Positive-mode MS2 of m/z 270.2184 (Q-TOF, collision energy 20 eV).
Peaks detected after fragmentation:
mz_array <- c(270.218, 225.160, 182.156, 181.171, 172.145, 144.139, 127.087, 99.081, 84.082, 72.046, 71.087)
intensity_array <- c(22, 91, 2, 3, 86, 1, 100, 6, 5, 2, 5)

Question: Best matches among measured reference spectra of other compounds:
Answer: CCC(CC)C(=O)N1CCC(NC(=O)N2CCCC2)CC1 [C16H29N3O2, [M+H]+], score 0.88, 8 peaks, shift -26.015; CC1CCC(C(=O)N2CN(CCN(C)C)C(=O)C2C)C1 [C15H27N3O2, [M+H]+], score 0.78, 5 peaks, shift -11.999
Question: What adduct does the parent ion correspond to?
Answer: [M+H]+
Question: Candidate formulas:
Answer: C14H27N3O2 (+3.0 ppm), C7H24FN9O (+8.7 ppm)
Question: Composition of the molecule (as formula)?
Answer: C14H27N3O2
Question: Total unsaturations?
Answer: 3
Question: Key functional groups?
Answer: amide; urea; piperidine
Question: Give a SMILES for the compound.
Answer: CCC(CC)C(=O)N1CCC(NC(=O)N(C)C)CC1
Question: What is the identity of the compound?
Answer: 1-[1-(2-ethylbutanoyl)piperidin-4-yl]-3,3-dimethylurea
